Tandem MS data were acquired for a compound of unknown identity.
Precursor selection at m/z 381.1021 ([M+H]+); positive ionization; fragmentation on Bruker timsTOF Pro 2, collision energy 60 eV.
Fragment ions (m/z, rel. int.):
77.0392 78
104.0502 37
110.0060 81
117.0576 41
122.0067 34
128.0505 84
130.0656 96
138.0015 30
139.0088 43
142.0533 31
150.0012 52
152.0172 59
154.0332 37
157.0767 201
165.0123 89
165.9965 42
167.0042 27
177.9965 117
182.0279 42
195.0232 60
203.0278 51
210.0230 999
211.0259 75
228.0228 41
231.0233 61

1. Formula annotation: C19H16N4O3S
2. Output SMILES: COC(=O)c1sc2nc(Cc3cnn(-c4ccccc4)c3)[nH]c(=O)c2c1C
